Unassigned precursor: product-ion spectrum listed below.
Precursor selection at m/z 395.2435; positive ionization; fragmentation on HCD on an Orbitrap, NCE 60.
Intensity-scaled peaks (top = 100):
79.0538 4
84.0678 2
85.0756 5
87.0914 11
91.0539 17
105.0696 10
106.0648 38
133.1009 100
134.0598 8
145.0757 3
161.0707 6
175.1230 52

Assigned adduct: [M+H]+. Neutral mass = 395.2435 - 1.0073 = 394.2362 Da.
There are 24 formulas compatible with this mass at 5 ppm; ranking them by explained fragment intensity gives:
C18H31ClN8 +0.5 ppm, 100%
C23H30N4O2 -1.7 ppm, 100%
C16H27FN10O +2.3 ppm, 100%
Fragment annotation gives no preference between C23H30N4O2 and C18H31ClN8; C23H30N4O2 is the formula (-1.7 ppm, RDBE 11).
MS2 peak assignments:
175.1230 C11H15N2+, loss of C12H16N2O2
161.0707 C9H9N2O+, loss of C14H22N2O
134.0598 C8H8NO+, loss of C15H23N3O
133.1009 C10H13+, loss of C13H18N4O2
106.0648 C7H8N+, loss of C16H23N3O2
105.0696 C8H9+, loss of C15H22N4O2
91.0539 C7H7+, loss of C16H24N4O2; benzyl/tropylium
87.0914 C4H11N2+, loss of C19H20N2O2
85.0756 C4H9N2+, loss of C19H22N2O2
Candidate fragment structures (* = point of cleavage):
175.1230 *C(c1ccccc1)N1CCN(*)CC1
134.0598 *C(C(N)=O)c1ccccc1
133.1009 *Cc1c(C)cc(C)cc1C
91.0539 *C(*)c1ccccc1
Structure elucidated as Cc1cc(C)c(CNC(=O)N2CCN(C(C(N)=O)c3ccccc3)CC2)c(C)c1; its formula is C23H30N4O2.
